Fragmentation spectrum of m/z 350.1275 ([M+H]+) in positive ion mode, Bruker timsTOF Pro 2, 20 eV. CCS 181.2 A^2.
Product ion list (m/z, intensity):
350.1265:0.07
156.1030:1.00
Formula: C17H20ClN3O3
Fragments: 156.1030 C8H14NO2+
Smiles: COC(=O)C1CCN(CCc2nc(-c3cccc(Cl)c3)no2)CC1
Name: methyl 1-{2-[3-(3-chlorophenyl)-1,2,4-oxadiazol-5-yl]ethyl}piperidine-4-carboxylate
